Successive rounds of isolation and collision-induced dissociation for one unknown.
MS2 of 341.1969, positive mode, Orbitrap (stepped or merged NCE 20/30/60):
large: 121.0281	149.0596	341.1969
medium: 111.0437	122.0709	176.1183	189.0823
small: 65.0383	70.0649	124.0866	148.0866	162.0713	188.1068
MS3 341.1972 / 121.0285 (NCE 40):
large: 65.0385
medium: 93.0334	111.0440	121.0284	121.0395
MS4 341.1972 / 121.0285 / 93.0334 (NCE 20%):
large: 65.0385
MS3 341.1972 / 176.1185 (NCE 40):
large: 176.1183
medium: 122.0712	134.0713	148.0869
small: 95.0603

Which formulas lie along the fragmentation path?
C19H25N4O2+, minus C12H20N4 gives C7H5O2+, minus CO gives C6H5O+
C19H25N4O2+, minus C9H11NO2 gives C10H14N3+
- Precursor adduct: [M+H]+
- Molecular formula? C19H24N4O2
- Report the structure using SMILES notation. CCOc1ccc(C(=O)NC2CCCN(c3ccc(C)nn3)C2)cc1
